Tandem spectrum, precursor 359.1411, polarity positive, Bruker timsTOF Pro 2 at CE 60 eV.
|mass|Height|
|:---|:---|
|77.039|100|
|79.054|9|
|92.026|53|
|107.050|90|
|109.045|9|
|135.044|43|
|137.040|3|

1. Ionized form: [M+H]+
2. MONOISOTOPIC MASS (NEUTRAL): 358.1329
3. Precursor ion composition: C19H20FN2O4+
4. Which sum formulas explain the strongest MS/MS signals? 107.050 C7H7O+; 92.026 C6H4O+; 77.039 C6H5+
5. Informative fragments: 135.044 = methylenedioxybenzyl or methoxybenzoyl, 109.045 = fluorobenzyl, 77.039 = phenyl
6. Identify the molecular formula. C19H19FN2O4
7. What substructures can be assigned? amide; methoxy; benzene ring; aryl fluoride
8. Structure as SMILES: COc1cccc(C(=O)NCCNC(=O)C2Cc3cc(F)ccc3O2)c1
9. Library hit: N-{2-[(5-fluoro-2,3-dihydro-1-benzofuran-2-yl)formamido]ethyl}-3-methoxybenzamide
